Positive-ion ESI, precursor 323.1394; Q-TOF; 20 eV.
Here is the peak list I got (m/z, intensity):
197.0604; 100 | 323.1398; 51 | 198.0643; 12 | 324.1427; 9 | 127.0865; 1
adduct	[M+H]+
precursor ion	C19H19N2O3+
fragments	197.0604 C13H9O2+
formula	C19H18N2O3
groups	amide; alcohol; nitrile; benzene ring; pyrrolidine
smiles	N#CCC1(O)CCN(C(=O)c2ccccc2Oc2ccccc2)C1
